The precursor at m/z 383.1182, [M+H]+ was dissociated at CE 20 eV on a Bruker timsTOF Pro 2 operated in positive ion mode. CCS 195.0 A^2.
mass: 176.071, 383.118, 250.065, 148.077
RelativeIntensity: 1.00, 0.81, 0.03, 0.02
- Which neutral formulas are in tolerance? C19H18N4O3S (+2.5 ppm), C10H25Cl2FN6O2S (-3.0 ppm), C11H22N6O5S2 (+4.2 ppm), C19H23FO3S2 (+9.6 ppm); 152 CHNOPSFCl formulas within 10 ppm
- Provide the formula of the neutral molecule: C19H18N4O3S
- What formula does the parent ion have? C19H19N4O3S+
- Major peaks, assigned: 176.071 C10H10NO2+
- Proposed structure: COc1ccc(-c2nsc(NC(=O)c3cc(NC(C)=O)ccc3C)n2)cc1
